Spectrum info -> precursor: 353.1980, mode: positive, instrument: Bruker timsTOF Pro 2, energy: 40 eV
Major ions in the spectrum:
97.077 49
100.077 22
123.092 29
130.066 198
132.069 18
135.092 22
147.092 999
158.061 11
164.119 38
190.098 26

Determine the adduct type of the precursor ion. [M+H]+. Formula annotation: C20H24N4O2. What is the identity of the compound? 1-[(2S,4R)-2-(4,5-dimethyl-1H-imidazol-2-yl)-4-methoxypyrrolidin-1-yl]-2-(1H-indol-3-yl)ethan-1-one. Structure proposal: COC1CC(c2nc(C)c(C)[nH]2)N(C(=O)Cc2c[nH]c3ccccc23)C1.
